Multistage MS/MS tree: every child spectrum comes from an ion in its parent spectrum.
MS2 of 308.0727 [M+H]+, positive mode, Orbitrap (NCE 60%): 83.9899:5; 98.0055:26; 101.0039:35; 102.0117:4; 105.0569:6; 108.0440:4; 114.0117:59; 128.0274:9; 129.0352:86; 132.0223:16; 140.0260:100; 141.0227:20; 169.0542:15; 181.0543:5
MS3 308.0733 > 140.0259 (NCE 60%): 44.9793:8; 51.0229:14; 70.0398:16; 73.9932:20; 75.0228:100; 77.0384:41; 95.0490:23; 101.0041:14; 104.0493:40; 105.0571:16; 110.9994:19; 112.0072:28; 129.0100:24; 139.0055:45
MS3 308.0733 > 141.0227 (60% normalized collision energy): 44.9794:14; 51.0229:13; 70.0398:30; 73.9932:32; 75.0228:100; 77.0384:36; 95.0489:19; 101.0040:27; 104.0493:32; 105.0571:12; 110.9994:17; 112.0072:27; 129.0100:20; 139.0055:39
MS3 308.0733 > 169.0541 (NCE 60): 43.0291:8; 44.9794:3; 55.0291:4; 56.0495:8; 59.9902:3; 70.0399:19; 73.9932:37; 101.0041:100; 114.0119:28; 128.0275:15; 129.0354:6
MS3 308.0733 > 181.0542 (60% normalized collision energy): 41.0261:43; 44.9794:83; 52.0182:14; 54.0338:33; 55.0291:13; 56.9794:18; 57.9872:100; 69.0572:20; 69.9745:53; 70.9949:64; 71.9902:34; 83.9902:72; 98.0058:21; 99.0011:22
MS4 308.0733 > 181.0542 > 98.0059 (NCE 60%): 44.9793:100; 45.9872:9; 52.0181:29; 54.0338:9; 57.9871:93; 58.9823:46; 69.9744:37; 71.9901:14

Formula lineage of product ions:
C13H15ClN5S+ -(C6H8N4S)-> C7H7ClN+
C13H15ClN5S+ -(C9H10ClN)-> C4H5N4S+
C13H15ClN5S+ -(C7H6ClN)-> C6H9N4S+
C13H15ClN5S+ -(C6H6ClN)-> C7H9N4S+
Formula: C13H14ClN5S
Smiles: CCn1c(CNc2ccc(Cl)cc2)nnc1SCC#N
